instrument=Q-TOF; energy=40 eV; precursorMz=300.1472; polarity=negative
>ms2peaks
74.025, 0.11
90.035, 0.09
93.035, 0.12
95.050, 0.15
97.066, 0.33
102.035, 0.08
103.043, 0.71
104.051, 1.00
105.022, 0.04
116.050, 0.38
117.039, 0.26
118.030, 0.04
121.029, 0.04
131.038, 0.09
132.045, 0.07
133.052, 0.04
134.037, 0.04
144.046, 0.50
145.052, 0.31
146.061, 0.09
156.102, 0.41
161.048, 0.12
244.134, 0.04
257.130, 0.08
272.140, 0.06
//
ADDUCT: [M-H]-
FORMULA: C15H19N5O2
SMILES: O=C(COC1CCCCC1)Nc1cccc(-c2nnn[nH]2)c1
NAME: 2-(cyclohexyloxy)-N-[3-(1H-1,2,3,4-tetrazol-5-yl)phenyl]acetamide
